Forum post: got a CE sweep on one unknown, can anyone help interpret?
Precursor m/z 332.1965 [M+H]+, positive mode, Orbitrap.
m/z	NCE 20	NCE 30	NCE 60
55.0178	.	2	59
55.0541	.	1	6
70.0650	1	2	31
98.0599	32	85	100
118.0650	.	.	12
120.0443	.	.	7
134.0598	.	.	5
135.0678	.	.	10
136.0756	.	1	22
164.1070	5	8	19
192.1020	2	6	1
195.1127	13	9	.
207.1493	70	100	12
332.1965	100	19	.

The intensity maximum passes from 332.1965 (C18H26N3O3+) at low energy to 98.0599 (C5H8NO+) at high energy.
FRAGMENTS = 207.1493 C12H19N2O+, 195.1127 C10H15N2O2+, 164.1070 C10H14NO+, 136.0756 C8H10NO+, 118.0650 C8H8N+, 98.0599 C5H8NO+, 70.0650 C4H8N+, 55.0178 C3H3O+
FORMULA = C18H25N3O3
SMILES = CCOc1ccccc1N1CCN(C(=O)C2CCCC(=O)N2)CC1
